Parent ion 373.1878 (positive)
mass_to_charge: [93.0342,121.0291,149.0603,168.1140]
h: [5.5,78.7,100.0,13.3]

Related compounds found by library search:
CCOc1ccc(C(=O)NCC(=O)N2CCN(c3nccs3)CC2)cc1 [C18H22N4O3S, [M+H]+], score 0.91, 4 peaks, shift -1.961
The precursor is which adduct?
[M+H]+
Which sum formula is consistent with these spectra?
C19H24N4O4
What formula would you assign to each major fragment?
168.1140 C8H14N3O+; 149.0603 C9H9O2+; 121.0291 C7H5O2+; 93.0342 C6H5O+
2D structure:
CCOc1ccc(C(=O)NCC(=O)Nc2cnn(CC3CCCO3)c2)cc1
Which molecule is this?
2-[(4-ethoxyphenyl)formamido]-N-{1-[(oxolan-2-yl)methyl]-1H-pyrazol-4-yl}acetamide
Instrument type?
Bruker timsTOF Pro 2
Collision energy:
40 eV
Collision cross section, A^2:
204.0
